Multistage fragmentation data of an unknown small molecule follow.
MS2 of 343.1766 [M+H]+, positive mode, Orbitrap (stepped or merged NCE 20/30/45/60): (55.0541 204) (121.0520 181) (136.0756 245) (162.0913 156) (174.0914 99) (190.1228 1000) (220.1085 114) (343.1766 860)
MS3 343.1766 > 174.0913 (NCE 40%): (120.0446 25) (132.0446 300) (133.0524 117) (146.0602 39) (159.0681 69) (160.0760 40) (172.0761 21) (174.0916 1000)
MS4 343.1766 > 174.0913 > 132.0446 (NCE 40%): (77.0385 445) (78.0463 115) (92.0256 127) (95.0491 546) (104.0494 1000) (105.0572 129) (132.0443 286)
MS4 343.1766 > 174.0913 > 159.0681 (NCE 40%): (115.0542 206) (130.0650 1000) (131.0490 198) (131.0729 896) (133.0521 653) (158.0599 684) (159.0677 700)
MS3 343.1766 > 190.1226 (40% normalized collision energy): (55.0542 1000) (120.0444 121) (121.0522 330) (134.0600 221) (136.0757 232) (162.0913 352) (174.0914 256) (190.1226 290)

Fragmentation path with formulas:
C18H23N4O3+ -(C7H11N3O2)-> C11H12NO+ -(C3H6)-> C8H6NO+
C18H23N4O3+ -(C7H11N3O2)-> C11H12NO+ -(CH3)-> C10H9NO+
C18H23N4O3+ -(C6H7N3O2)-> C12H16NO+
Determine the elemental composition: C18H22N4O3. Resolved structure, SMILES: c1(N2CCC(NC(=O)c3ccc(=O)n(C)n3)CC2)ccccc1OC.
